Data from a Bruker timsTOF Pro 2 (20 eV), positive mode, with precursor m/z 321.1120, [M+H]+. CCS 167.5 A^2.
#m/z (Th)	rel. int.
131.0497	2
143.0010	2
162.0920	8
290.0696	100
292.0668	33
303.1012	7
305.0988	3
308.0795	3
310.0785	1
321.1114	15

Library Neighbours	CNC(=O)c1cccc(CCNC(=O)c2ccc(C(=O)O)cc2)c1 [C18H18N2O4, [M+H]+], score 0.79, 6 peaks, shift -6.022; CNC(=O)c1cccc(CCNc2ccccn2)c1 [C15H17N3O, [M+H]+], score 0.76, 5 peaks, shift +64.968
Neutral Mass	320.1040
Formula	C15H17ClN4O2
Fragments	303.1012 C15H16ClN4O+, 290.0696 C14H13ClN3O2+, 162.0920 C10H12NO+
Neutral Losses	H2O (water) to 303.1012; CH5N (methylamine) to 290.0696
Groups	amide; benzene ring; pyrazole; aryl chloride
Smiles	CNC(=O)c1cccc(CCNC(=O)c2nn(C)cc2Cl)c1
Name	4-chloro-1-methyl-N-{2-[3-(methylcarbamoyl)phenyl]ethyl}-1H-pyrazole-3-carboxamide
